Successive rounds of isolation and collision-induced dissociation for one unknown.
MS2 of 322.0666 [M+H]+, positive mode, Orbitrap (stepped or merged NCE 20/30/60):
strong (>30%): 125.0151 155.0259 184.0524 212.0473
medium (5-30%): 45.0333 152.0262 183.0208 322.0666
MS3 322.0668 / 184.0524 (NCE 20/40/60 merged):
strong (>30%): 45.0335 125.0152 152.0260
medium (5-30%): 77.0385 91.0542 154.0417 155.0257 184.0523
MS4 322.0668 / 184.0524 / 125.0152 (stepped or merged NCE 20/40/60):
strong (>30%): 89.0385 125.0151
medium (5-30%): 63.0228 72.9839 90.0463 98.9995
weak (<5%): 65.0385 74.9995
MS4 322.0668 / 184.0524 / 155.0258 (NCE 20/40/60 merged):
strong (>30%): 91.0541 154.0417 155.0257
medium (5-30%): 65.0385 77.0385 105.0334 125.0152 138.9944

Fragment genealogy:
C16H17ClNO2S+, minus C7H6OS gives C9H11ClNO+, minus C2H5NO gives C7H6Cl+
C16H17ClNO2S+, minus C7H6OS gives C9H11ClNO+, minus CH3N gives C8H8ClO+
FORMULA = C16H16ClNO2S
CLASS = Organic acids and derivatives > Carboxylic acids and derivatives > Amino acids, peptides, and analogues
SMILES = COC(=O)C(c1ccccc1Cl)N1CCc2ccsc2C1
